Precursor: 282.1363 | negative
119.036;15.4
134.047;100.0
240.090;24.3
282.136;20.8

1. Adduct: [M-H]-
2. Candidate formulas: C15H17N5O (+0.9 ppm), C11H22FNO6 (+1.6 ppm), C9H19F2N5O3 (-7.1 ppm), C11H23ClFN3O2 (-9.6 ppm); 17 CHNOPSFCl formulas within 10 ppm
3. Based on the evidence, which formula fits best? C15H17N5O
4. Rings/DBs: 10
5. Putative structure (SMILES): CC(C)Oc1ccccc1CNc1ccc2nncn2n1
6. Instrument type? Bruker timsTOF Pro 2
7. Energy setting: 20 eV
8. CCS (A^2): 169.8
